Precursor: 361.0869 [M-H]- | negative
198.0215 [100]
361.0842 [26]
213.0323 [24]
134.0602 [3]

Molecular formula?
C17H18N2O5S
Which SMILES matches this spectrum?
CC(=O)Nc1ccc(S(=O)(=O)NC(Cc2ccccc2)C(=O)O)cc1
Instrument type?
Orbitrap ID-X
Which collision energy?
NCE 20
